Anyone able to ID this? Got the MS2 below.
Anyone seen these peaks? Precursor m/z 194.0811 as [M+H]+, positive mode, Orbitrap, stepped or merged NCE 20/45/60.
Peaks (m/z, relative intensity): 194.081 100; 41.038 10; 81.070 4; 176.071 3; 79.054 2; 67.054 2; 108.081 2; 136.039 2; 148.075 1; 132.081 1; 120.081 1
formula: C10H11NO3
smiles: Cc1cc(=O)c(C(=O)O)cn1C1CC1
